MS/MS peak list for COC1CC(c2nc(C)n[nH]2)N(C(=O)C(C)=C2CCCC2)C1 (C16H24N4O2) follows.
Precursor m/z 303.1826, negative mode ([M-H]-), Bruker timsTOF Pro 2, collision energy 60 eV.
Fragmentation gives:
```text
122.072|100 = C6H8N3-
132.056|55 = C7H6N3-
149.083|18 = C7H9N4-
96.057|14 = C4H6N3-
121.062|11
148.053|9 = C7H6N3O-
121.065|8 = C8H9O-
147.068|8 = C7H7N4-
```
Ion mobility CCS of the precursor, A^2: 183.6
